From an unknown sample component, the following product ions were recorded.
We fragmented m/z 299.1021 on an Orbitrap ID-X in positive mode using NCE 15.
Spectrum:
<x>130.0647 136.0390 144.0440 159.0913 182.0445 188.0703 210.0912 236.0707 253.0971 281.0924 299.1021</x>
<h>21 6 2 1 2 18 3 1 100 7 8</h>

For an [M+H]+ ion, the uncharged species has mass 299.1021 - 1.0073 = 298.0948 Da.
Note: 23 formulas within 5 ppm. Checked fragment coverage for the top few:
C16H14N2O4 -1.8 ppm, 100%
C8H16ClFN6O3 -2.8 ppm, 96%
C9H14N8O2S -4.1 ppm, 98%
C9H20ClN4O3P -4.5 ppm, 82%
C9H14N8O2S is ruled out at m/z 159.0913, a fragment that C16H14N2O4 explains as C10H11N2+.
C16H14N2O4 is favoured by the fragmentation data (-1.8 ppm; RDBE 11).
Observed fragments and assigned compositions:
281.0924 C16H13N2O3+, loss of water (H2O)
253.0971 C15H13N2O2+, loss of formic acid (or H2O + CO) (CH2O2)
188.0703 C11H10NO2+, loss of C5H5NO2
136.0390 C7H6NO2+, loss of C9H9NO2
130.0647 C9H8N+, loss of C7H7NO4; indolylmethyl (quinolinium)
Fragment-to-structure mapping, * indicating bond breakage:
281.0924 *C(=O)C(Cc1c[nH]c2ccccc12)NC(=O)c1ccco1
253.0971 *C(Cc1c[nH]c2ccccc12)NC(=O)c1ccco1
188.0703 *C(Cc1c[nH]c2ccccc12)C(=O)O
136.0390 *CC(*)NC(=O)c1ccco1
This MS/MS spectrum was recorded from O=C(NC(Cc1c[nH]c2ccccc12)C(=O)O)c1ccco1, which has the formula C16H14N2O4.
Name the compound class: Carboxylic acids and derivatives / Amino acids, peptides, and analogues
